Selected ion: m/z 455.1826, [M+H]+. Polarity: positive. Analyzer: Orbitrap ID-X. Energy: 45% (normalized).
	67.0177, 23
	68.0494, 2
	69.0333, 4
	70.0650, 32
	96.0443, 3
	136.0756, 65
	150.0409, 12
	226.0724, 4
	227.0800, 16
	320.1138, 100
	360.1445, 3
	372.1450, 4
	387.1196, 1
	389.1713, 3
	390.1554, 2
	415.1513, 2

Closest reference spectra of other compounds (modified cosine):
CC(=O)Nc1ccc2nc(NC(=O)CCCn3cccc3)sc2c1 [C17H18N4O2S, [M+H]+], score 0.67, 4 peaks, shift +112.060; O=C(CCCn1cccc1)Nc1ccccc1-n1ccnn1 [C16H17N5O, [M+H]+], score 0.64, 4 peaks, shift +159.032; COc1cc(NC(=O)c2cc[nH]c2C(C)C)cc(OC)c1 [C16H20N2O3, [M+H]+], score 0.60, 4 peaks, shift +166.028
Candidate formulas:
C25H22N6O3 (0.0 ppm), C17H26N8O5S (+1.4 ppm), C11H24F5N10O2P (+2.6 ppm); 119 CHNOPSFCl formulas within 5 ppm
Top-ranked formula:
C25H22N6O3
Product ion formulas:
320.1138 C17H14N5O2+; 136.0756 C8H10NO+; 70.0650 C4H8N+
List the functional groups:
amide, benzene ring, pyrrolidine, imidazole, pyrimidine, alkyne
Title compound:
Tirabrutinib
Structure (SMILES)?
CC#CC(=O)N1CCC(n2c(=O)n(-c3ccc(Oc4ccccc4)cc3)c3c(N)ncnc32)C1
